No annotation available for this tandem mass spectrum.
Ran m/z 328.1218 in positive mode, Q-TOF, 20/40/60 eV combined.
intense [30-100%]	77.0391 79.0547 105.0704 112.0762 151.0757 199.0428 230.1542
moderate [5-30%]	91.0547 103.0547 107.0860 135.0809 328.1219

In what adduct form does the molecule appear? [M+H]+
From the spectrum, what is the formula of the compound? C15H21NO5S
Which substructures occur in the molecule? carboxylic acid; methoxy; sulfonamide; benzene ring; pyrrolidine
What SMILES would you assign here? COc1cc(C)cc(C)c1S(=O)(=O)N1CC(C)C(C(=O)O)C1
